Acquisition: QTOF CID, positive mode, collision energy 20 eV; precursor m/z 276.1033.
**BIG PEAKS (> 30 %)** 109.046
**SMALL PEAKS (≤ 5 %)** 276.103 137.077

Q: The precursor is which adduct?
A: [M+H]+
Q: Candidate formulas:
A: C15H14FNO3 (+0.9 ppm), C8H14FN7OS (-1.6 ppm), C10H15ClFN5O (+4.0 ppm), C15H17NO2S (-7.2 ppm); 30 CHNOPSFCl formulas within 10 ppm
Q: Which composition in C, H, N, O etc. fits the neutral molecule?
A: C15H14FNO3
Q: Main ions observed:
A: 109.046 C7H6F+
Q: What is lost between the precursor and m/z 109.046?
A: C8H9NO3
Q: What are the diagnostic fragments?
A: 109.046 = fluorobenzyl
Q: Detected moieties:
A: ester, benzene ring, pyridine, aryl fluoride
Q: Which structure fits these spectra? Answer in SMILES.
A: O(CC)c1ncccc1C(=O)OCc1ccc(F)cc1
Q: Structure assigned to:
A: (4-fluorophenyl)methyl 2-ethoxypyridine-3-carboxylate
